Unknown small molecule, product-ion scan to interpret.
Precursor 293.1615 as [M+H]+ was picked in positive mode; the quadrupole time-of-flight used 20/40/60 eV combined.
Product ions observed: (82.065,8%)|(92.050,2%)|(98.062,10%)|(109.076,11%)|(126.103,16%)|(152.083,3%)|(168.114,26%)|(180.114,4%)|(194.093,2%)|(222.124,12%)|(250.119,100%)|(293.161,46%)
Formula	C14H20N4O3
Smiles	Cc1nc(C2CCN(C(=O)C3CC(=O)N(C)C3)CC2)no1
